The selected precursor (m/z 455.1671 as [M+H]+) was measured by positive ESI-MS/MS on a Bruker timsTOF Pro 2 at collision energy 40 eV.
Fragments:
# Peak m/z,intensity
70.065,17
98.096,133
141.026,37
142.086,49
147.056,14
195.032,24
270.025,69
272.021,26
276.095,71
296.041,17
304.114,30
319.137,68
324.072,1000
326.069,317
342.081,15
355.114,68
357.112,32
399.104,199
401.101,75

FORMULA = C21H25ClF2N4O3
SMILES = CN(C(=O)OC(C)(C)C)C1CCCN(c2cnn(-c3ccc(F)cc3F)c(=O)c2Cl)C1
